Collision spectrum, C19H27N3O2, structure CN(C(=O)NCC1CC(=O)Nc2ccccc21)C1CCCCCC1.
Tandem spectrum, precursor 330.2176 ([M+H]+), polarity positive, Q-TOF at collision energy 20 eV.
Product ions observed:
<5%: [203.082	118.066]
5-30%: [160.076	154.123	128.144]
>30%: [97.102	177.103	234.124	330.218]
